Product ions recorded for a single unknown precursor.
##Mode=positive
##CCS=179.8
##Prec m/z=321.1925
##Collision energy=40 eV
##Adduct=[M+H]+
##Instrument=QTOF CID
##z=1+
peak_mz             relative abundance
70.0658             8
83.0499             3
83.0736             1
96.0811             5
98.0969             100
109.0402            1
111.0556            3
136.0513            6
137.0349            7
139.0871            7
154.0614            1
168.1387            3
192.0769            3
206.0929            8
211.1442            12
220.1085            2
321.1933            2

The [M+H]+ assignment implies a neutral mass of 321.1925 - 1.0073 = 320.1852 Da.
At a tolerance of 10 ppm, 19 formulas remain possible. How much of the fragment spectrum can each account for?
C16H24N4O3 +1.2 ppm, 94%
C11H25ClN8O +3.9 ppm, 85%
C10H25N8O2P +4.4 ppm, 83%
C9H21FN10O2 +6.0 ppm, 82%
C16H24N4O3 was retained as the molecular formula: +1.2 ppm, RDBE 7, best fragment agreement.
The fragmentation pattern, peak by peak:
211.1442 C11H19N2O2+, loss of C5H6N2O
206.0929 C10H12N3O2+, loss of C6H13NO
139.0871 C7H11N2O+, loss of C9H14N2O2
137.0349 C6H5N2O2+, loss of C10H20N2O
136.0513 C6H6N3O+, loss of C10H19NO2
98.0969 C6H12N+, loss of C10H13N3O3
70.0658 C4H8N+, loss of C12H17N3O3
Parts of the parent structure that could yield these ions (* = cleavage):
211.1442 *C(=O)NC1CCN(CC2CCOC2)CC1
139.0871 *CN1CCC(NC(*)=O)CC1
137.0349 *C(=O)c1ccc(OC)nn1
98.0969 *CN1CCC(*)CC1
The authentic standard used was 6-methoxy-N-{1-[(oxolan-3-yl)methyl]piperidin-4-yl}pyridazine-3-carboxamide, C16H24N4O3, SMILES COc1ccc(C(=O)NC2CCN(CC3CCOC3)CC2)nn1.
